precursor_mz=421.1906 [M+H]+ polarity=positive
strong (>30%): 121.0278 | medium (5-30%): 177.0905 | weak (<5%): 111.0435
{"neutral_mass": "420.1831", "formula": "C20H28N4O4S", "precursor_ion": "C20H29N4O4S+", "fragments": "177.0905 C11H13O2+, 121.0278 C7H5O2+", "groups": "amide; sulfonamide; benzene ring; imidazole", "smiles": "CCCCOc1ccc(C(=O)N2CCCN(S(=O)(=O)c3cn(C)cn3)CC2)cc1", "instrument": "Orbitrap ID-X", "collision_energy": "NCE 60%"}
